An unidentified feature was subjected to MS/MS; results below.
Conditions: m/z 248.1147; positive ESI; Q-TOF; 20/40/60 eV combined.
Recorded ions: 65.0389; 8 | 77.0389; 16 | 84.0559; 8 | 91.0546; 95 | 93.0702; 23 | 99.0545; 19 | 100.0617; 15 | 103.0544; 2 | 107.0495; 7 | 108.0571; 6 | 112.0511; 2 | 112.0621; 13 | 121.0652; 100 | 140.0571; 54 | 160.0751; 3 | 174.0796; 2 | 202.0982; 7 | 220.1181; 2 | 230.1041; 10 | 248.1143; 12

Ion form [M+H]+; neutral M computed as 248.1147 - 1.0073 = 247.1074.
10 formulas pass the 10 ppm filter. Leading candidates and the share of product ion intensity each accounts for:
C11H13N5O2 +2.0 ppm, 99%
C8H14FN5O3 -2.6 ppm, 95%
C9H18N3O3P -4.7 ppm, 68%
Chosen: C11H13N5O2. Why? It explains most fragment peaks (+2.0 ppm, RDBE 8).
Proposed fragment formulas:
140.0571 C4H6N5O+, loss of C7H8O
121.0652 C8H9O+, loss of C3H5N5O
112.0621 C3H6N5+, loss of C8H8O2
100.0617 C2H6N5+, loss of C9H8O2
93.0702 C7H9+, loss of C4H5N5O2
91.0546 C7H7+, loss of C4H7N5O2
77.0389 C6H5+, loss of C5H9N5O2; phenyl
It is N-(2-methyl-2H-1,2,3,4-tetrazol-5-yl)-2-(4-methylphenoxy)acetamide, C11H13N5O2; SMILES string Cc1ccc(OCC(=O)Nc2nnn(C)n2)cc1.
